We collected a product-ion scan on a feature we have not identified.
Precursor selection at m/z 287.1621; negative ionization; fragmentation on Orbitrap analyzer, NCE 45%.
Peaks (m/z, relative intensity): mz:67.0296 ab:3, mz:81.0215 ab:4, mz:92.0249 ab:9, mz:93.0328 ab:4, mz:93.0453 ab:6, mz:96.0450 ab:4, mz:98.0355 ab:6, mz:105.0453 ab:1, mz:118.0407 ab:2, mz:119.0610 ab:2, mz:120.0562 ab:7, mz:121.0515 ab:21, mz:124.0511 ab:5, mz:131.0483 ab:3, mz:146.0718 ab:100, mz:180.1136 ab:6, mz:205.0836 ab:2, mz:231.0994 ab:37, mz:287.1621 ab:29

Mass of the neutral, [M-H]- basis: 287.1621 + 1.0073 = 288.1694 Da
Formula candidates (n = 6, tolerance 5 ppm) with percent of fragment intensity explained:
C14H28N2S2 -0.1 ppm, 5%
C14H20N6O -1.7 ppm, 100%
C16H23F3O -2.5 ppm, 18%
C13H24N2O5 +3.0 ppm, 8%
A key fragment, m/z 121.0515, matches C5H5N4- derived from C14H20N6O and has no counterpart in C16H23F3O.
Fragment-based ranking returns C14H20N6O; error = -1.7 ppm, RDBE = 8.
Diagnostic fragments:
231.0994 C10H11N6O-, loss of C4H8
121.0515 C5H5N4-, loss of C9H14N2O
98.0355 C3H4N3O-, loss of C11H15N3
96.0450 C5H6NO-, loss of C9H13N5
Structural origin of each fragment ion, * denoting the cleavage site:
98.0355 *C(=O)c1n[nH]nc1*
Correct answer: CN(C(=O)c1n[nH]nc1-c1ccnn1C)C1CC(C)(C)C1 with formula C14H20N6O
